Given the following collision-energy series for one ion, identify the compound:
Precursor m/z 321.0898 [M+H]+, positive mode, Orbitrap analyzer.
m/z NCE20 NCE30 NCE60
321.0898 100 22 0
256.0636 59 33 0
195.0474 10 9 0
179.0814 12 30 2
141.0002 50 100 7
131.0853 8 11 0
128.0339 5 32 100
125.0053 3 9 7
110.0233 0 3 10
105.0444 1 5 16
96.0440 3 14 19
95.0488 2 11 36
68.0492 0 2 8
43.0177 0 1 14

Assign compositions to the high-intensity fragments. 195.0474 C10H11O2S+; 179.0814 C9H11N2O2+; 141.0002 C6H5O2S+; 105.0444 C6H5N2+; 96.0440 C5H6NO+. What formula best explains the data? C15H16N2O4S. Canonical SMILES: Cc1cc(C(=O)N2CCC(S(=O)(=O)c3ccccc3)C2)no1.
